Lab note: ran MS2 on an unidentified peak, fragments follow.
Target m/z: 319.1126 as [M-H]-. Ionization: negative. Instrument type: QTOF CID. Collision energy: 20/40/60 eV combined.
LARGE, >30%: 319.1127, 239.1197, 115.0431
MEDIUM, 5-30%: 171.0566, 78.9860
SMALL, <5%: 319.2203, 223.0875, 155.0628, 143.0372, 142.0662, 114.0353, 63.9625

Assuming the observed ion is [M-H]-, M is 319.1126 + 1.0073 = 320.1199 Da.
53 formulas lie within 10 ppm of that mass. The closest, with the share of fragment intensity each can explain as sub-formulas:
C16H20N2O3S +1.3 ppm, 100%
C13H21FN2O4S -2.3 ppm, 89%
C10H21N6O2PS +4.5 ppm, 90%
C9H23ClFN4O3P +5.8 ppm, 90%
C9H17FN8O2S +6.1 ppm, 100%
Result: C16H20N2O3S (+1.3 ppm, RDBE 8). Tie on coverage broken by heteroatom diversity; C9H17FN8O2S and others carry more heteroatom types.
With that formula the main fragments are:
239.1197 C15H15N2O-, loss of CH4O2S
171.0566 C10H7N2O-, loss of C6H12O2S
143.0372 C9H5NO-, loss of C7H14NO2S
115.0431 C8H5N-, loss of C8H14NO3S
78.9860 CH3O2S-, loss of C15H16N2O
63.9625 O2S-, loss of C16H19N2O
Solution: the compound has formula C16H20N2O3S and SMILES C1CCC(S(C)(=O)=O)C1N(C)C(=O)c1ccc2[nH]ccc2c1.
Isomers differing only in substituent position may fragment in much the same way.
